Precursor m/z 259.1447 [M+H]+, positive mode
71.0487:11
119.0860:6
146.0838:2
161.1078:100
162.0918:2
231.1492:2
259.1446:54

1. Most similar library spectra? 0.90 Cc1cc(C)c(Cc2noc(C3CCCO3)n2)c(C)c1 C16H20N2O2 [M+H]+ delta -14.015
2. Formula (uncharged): C15H18N2O2
3. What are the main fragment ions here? 161.1078 C10H13N2+; 119.0860 C9H11+; 71.0487 C4H7O+
4. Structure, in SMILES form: Cc1cc(C)cc(Cc2noc(C3CCCO3)n2)c1
5. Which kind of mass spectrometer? Bruker timsTOF Pro 2
6. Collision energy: 20 eV
7. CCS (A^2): 161.9
